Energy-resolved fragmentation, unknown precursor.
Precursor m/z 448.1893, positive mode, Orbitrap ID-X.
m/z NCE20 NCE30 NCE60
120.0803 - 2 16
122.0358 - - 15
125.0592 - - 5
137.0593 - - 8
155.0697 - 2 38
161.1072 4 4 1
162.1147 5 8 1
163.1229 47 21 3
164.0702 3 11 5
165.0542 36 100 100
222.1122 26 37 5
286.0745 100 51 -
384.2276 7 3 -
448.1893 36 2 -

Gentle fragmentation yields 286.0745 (C12H16NO5S+) as the main ion, while stronger fragmentation makes 165.0542 (C9H9O3+) the main ion.
Question: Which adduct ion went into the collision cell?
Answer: [M+H]+
Question: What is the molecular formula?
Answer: C22H29N3O5S
Question: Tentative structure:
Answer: COc1cc(OC)cc(C(=O)NCCCS(=O)(=O)N2CCN(c3ccccc3)CC2)c1
